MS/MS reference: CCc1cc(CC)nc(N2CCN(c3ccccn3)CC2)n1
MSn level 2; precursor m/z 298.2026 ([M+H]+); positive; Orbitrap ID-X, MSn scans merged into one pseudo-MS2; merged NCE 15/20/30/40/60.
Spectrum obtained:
#mz	Abundance	ion
298.203	891	C17H24N5+
204.150	33	C12H18N3+
178.134	999	C10H16N3+
163.110	145	C9H13N3+
162.102	218	C9H12N3+
147.092	74	C9H11N2+
147.079	81	C8H9N3+
121.076	762	C7H9N2+
119.060	21	C7H7N2+
108.081	24
96.044	196
95.024	27
94.065	51
91.054	31
80.049	25	C5H6N+
78.034	207	C5H4N+
51.023	77	C4H3+
